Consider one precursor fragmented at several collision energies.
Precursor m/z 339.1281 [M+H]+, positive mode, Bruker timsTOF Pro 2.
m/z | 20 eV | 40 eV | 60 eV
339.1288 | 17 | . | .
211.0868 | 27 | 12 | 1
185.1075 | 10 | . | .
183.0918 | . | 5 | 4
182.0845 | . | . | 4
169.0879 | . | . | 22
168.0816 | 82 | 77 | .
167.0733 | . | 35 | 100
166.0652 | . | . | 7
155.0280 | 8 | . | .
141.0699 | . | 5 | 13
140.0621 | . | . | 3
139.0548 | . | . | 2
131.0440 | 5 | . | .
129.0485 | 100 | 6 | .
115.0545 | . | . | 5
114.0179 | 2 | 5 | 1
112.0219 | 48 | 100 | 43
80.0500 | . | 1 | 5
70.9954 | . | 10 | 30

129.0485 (C5H9N2S+) is most intense at low collision energy but is overtaken by 167.0733 (C12H9N+) at high collision energy.
Product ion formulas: 211.0868 C13H11N2O+, 169.0879 C12H11N+, 168.0816 C12H10N+, 167.0733 C12H9N+, 129.0485 C5H9N2S+, 112.0219 C5H6NS+. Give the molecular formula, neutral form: C18H18N4OS. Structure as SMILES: Cc1nc(CNC(=O)NC(c2ccccc2)c2ccncc2)cs1.
